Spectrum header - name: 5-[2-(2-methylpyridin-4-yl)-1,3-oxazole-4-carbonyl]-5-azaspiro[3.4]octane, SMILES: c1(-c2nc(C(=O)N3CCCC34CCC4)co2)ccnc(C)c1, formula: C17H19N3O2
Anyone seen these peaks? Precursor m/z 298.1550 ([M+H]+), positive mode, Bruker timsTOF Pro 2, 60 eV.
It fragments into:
abundant (above 30% of base peak): 93.0576 [C6H7N+]
less abundant (5-30%): 92.0498 [C6H6N+] 119.0609 [C7H7N2+] 121.0764 [C7H9N2+] 149.0711 [C8H9N2O+]
low abundance (below 5%): 104.0500 [C7H6N+] 133.0763 [C8H9N2+] 145.0763 [C9H9N2+]
